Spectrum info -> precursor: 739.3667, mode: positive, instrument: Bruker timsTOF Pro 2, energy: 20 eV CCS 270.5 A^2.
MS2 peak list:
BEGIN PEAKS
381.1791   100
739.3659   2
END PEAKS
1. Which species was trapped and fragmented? [2M+Na]+
2. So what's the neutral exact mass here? 358.1893
3. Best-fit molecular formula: C20H26N2O4
